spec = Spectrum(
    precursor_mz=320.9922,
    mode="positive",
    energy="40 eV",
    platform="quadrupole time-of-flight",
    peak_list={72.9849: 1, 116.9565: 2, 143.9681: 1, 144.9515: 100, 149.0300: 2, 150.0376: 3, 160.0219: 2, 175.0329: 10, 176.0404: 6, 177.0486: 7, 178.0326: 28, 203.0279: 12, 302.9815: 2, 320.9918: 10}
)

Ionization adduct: [M+H]+
Give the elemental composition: C14H9ClN2OS2
Which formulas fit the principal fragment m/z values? 203.0279 C10H7N2OS+, 175.0329 C9H7N2S+, 144.9515 C5H2ClOS+
Best-matching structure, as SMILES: c1(-c2nccs2)ccc(NC(=O)c2sccc2Cl)cc1
Compound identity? 3-chloro-N-[4-(1,3-thiazol-2-yl)phenyl]thiophene-2-carboxamide
